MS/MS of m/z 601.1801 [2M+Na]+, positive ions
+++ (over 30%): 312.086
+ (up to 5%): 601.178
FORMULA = C15H15NO5
INSTRUMENT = Bruker timsTOF Pro 2
COLLISION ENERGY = stepped 20/40/60 eV
CCS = 227.0
